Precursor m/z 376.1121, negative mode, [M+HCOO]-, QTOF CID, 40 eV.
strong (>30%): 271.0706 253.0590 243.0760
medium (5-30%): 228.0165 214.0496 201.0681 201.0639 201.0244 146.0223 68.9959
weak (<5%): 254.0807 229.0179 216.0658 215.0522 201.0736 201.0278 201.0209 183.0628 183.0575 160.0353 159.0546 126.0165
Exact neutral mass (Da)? 331.1144
Elemental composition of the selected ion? C15H17F3N3O5-
Assign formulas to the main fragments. 271.0706 C12H10F3N2O2-, 253.0590 C12H8F3N2O-, 243.0760 C11H10F3N2O-
The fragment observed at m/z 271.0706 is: C12H10F3N2O2-
What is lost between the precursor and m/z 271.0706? C3H7NO3
Proposed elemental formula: C14H16F3N3O3
How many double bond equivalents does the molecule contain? 7
What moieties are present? amide, alcohol, pyridine, piperidine, trifluoromethyl
Which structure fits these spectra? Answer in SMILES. NC(=O)CC1(O)CCCN(C(=O)c2cccc(C(F)(F)F)n2)C1
